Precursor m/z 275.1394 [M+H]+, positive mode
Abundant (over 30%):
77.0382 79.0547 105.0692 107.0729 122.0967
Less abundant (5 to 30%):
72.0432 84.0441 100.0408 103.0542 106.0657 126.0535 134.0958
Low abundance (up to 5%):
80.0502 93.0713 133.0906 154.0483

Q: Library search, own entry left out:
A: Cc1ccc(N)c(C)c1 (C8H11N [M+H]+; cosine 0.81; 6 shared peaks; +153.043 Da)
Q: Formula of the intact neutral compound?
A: C15H18N2O3
Q: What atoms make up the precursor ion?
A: C15H19N2O3+
Q: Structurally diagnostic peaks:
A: 77.0382 = phenyl
Q: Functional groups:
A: amide, imide, benzene ring
Q: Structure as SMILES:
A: C(CC(=O)Nc1ccc(C)c(C)c1)N1C(=O)CCC1=O
Q: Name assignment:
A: N-(3,4-dimethylphenyl)-3-(2,5-dioxopyrrolidin-1-yl)propanamide
Q: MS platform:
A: Bruker timsTOF Pro 2
Q: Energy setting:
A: 60 eV
Q: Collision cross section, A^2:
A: 168.1
